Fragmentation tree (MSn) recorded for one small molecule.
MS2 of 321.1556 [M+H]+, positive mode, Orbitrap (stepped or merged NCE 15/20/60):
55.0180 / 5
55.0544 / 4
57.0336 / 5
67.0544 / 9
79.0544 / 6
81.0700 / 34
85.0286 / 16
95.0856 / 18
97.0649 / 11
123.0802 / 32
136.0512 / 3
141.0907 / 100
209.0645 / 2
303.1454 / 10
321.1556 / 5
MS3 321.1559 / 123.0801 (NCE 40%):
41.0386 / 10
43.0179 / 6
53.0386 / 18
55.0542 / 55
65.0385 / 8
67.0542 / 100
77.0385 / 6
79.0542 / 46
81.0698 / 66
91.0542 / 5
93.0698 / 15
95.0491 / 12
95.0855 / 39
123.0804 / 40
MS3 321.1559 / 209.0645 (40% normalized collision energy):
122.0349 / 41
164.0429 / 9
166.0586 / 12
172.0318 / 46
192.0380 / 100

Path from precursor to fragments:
C15H21N4O4+, minus C7H10N4O3 gives C8H11O+
1. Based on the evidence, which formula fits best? C15H20N4O4
2. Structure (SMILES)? Cn1ncc2c(=O)[nH]c(COC(=O)CCC3CCCCO3)nc21
